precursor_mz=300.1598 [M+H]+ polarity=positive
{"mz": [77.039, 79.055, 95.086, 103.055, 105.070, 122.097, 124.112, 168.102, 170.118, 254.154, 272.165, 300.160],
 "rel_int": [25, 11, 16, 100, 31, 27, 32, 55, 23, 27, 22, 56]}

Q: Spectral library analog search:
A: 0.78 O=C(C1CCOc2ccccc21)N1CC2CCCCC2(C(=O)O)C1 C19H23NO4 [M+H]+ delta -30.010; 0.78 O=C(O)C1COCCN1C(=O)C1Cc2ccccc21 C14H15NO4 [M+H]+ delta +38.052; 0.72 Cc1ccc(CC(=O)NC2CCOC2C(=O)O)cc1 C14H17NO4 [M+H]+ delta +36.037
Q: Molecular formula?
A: C18H21NO3
Q: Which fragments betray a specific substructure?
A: 77.039 = phenyl
Q: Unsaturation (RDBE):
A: 9
Q: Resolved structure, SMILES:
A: O=C(O)C1CC2CCCCC2N1C(=O)C1Cc2ccccc21
Q: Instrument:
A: Bruker timsTOF Pro 2
Q: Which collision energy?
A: 20/40/60 eV combined
Q: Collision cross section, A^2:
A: 169.9
